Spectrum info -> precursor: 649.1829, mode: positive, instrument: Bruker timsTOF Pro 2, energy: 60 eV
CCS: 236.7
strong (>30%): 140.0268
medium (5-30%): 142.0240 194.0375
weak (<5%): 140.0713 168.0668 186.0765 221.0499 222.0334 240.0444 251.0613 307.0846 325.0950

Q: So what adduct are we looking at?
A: [2M+H]+
Q: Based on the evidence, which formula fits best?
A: C15H17ClN2O4
Q: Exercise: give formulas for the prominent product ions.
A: 325.0950 C15H18ClN2O4+, 194.0375 C10H9ClNO+, 168.0668 C8H10NO3+, 140.0713 C7H10NO2+, 140.0268 C7H7ClN+
Q: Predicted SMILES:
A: CC(CNC(=O)C1CC(=O)N(c2ccccc2Cl)C1)C(=O)O
